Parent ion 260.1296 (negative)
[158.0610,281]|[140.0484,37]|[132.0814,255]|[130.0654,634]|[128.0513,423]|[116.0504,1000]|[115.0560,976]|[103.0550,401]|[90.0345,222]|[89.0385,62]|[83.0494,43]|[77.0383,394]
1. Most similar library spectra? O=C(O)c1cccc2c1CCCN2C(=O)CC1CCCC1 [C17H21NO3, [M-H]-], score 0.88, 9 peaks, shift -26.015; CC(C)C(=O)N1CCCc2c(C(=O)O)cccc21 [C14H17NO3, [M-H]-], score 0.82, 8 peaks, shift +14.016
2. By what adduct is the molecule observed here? [M-H]-
3. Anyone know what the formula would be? C15H19NO3
4. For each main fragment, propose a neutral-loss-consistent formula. 158.0610 C10H8NO-; 132.0814 C9H10N-; 130.0654 C9H8N-; 128.0513 C9H6N-; 116.0504 C8H6N-; 115.0560 C9H7-; 103.0550 C8H7-; 77.0383 C6H5-
5. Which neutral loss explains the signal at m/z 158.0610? C5H10O2
6. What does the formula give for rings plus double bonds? 7
7. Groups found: carboxylic acid, amide, benzene ring
8. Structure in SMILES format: CC(C)CC(=O)N1CCCc2c(C(=O)O)cccc21
9. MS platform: Bruker timsTOF Pro 2
10. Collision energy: 60 eV
11. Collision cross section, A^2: 167.9
